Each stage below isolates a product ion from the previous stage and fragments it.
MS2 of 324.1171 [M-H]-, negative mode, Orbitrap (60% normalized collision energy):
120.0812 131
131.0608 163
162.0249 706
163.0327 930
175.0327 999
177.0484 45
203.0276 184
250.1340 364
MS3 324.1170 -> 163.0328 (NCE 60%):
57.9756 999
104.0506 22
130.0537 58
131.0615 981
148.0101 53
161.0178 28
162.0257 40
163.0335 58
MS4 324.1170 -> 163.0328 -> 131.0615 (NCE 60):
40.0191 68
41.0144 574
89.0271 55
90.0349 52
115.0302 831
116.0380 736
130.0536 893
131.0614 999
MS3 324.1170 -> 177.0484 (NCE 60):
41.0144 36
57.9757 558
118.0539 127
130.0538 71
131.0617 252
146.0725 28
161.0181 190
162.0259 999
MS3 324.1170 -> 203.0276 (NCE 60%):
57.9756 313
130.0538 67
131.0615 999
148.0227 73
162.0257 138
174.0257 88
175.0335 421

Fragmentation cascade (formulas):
C18H18N3OS- -(C10H11NO)-> C8H7N2S- -(S)-> C8H7N2-
C18H18N3OS- -(C9H9NO)-> C9H9N2S-
C18H18N3OS- -(C8H11N)-> C10H7N2OS-
formula	C18H19N3OS
name	N-(3,4-dimethylphenyl)-2-[(5-methyl-1H-benzimidazol-2-yl)sulfanyl]acetamide
smiles	c1cc(C)c(C)cc1NC(=O)CSc1nc2ccc(C)cc2[nH]1
